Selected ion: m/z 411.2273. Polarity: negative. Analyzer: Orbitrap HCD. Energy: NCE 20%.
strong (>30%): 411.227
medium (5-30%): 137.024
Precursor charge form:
[M-H]-
Monoisotopic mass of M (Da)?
412.2362
What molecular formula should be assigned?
C24H32N2O4
Proposed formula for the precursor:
C24H31N2O4-
Q: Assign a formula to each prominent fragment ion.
137.024 C7H5O3-
Which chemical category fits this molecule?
Benzenoids > Benzene and substituted derivatives > Benzoic acids and derivatives
Elucidated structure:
O=C(NC1CCC(Oc2ccc(C(=O)O)cc2)CC1)NC12CC3CC(CC(C3)C1)C2
Name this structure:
trans-AUCB
